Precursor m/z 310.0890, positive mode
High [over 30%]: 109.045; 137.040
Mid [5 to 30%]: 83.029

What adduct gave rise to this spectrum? [M+Na]+
Monoisotopic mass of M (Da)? 287.0991
Which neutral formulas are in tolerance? C13H18FNO3S (+2.2 ppm), C10H23Cl2N3S (+2.8 ppm), C11H20F3NS2 (+3.0 ppm); 28 CHNOPSFCl formulas within 10 ppm
Neutral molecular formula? C13H18FNO3S
Write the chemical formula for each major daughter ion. 137.040 C8H6FO+; 109.045 C7H6F+
Do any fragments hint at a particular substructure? 109.045 = fluorobenzyl
Top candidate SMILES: Cc1ccc(C(=O)NCC(C)(C)S(C)(=O)=O)c(F)c1
Instrument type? Bruker timsTOF Pro 2
Energy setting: 60 eV
CCS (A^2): 167.9
